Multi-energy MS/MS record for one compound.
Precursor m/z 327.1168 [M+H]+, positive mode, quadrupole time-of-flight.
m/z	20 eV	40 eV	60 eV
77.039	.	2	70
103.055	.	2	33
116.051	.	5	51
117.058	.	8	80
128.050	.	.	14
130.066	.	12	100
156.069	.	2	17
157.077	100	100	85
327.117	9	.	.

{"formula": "C18H18N2O2S", "smiles": "O=S(=O)(CCc1ccccc1)Cc1ccn(-c2ccccc2)n1"}
